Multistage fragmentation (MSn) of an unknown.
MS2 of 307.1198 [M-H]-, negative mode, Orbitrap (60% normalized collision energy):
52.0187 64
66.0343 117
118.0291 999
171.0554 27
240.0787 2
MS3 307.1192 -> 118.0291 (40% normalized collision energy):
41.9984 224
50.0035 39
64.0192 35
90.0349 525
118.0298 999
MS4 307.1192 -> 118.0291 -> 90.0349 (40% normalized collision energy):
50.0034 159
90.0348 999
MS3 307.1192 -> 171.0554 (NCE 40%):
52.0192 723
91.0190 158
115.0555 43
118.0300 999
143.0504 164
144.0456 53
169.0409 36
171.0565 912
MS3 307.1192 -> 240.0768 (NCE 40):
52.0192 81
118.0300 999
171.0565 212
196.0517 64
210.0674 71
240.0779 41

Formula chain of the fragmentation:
C17H15N4O2- -(C10H11N3O)-> C7H4NO- -(CO)-> C6H4N-
C17H15N4O2- -(C7H8N2O)-> C10H7N2O-
C17H15N4O2- -(C4H5N)-> C13H10N3O2-
{"formula": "C17H16N4O2", "smiles": "c12c(n[nH]c1C(=O)NCCn1cccc1)-c1ccccc1OC2"}
